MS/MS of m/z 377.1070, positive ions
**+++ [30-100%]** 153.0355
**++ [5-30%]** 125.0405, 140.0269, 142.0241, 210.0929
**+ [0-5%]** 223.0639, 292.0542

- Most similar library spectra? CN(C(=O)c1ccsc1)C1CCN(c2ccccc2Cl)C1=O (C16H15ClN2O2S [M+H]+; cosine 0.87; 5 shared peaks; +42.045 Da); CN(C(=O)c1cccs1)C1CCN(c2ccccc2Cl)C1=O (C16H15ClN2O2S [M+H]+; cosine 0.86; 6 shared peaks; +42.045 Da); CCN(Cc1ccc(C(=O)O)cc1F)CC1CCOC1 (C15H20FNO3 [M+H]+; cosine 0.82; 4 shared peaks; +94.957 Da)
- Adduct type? [M+H]+
- What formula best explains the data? C19H18ClFN2O3
- DBE: 11
- Predicted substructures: carboxylic acid; lactam; tertiary amine; benzene ring; aryl fluoride; aryl chloride
- Top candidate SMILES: c1(N2CCC(N(C)Cc3ccc(C(=O)O)cc3F)C2=O)ccccc1Cl
- Which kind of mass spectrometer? Bruker timsTOF Pro 2
- Which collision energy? 40 eV
- CCS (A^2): 188.6
